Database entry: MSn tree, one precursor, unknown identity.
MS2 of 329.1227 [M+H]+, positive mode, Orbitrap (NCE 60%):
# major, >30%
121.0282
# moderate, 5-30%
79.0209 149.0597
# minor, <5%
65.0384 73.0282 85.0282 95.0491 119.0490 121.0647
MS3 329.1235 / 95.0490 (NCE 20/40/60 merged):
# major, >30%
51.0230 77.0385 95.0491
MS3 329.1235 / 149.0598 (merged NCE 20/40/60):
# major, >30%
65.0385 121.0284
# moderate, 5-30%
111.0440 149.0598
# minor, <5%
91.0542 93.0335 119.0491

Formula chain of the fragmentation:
C15H21O8+, minus C9H14O7 gives C6H7O+
C15H21O8+, minus C6H12O6 gives C9H9O2+
- Identify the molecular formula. C15H20O8
- Name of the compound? 1-(4-hydroxyphenyl)-3-[(2R,3R,4S,5S,6R)-3,4,5-trihydroxy-6-(hydroxymethyl)oxan-2-yl]oxypropan-1-one
- Structure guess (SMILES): O=C(CCOC1OC(CO)C(O)C(O)C1O)c1ccc(O)cc1
- Producer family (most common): Pinaceae
